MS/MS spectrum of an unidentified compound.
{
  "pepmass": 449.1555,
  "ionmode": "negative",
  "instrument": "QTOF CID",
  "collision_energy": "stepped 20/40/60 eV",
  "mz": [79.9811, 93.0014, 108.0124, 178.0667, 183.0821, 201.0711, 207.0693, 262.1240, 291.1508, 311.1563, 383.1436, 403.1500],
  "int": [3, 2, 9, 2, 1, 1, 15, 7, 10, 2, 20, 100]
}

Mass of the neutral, [M+HCOO]- basis: 449.1555 - 44.9982 = 404.1573 Da
Mass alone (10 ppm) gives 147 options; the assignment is C21H25FN2O3S, error +0.8 ppm, RDBE 10.
Given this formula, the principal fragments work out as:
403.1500 C21H24FN2O3S-, loss of formic acid from the adduct (CH2O2)
383.1436 C21H23N2O3S-, loss of CH3FO2
291.1508 C19H19N2O-, loss of C3H7FO4S
262.1240 C18H16NO-, loss of C4H10FNO4S
108.0124 C2H6NO2S-, loss of C20H20FNO3
79.9811 H2NO2S-, loss of C22H24FNO3
Fragment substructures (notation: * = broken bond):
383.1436 *c1cc(-c2ccccc2)ccc1CNC(=O)C1CCN(S(=O)(=O)CC)CC1
291.1508 *c1cc(-c2ccccc2)ccc1CNC(=O)C1CCN(*)CC1
108.0124 *N(*)S(=O)(=O)CC
Compound: CCS(=O)(=O)N1CCC(C(=O)NCc2ccc(-c3ccccc3)cc2F)CC1; Formula: C21H25FN2O3S
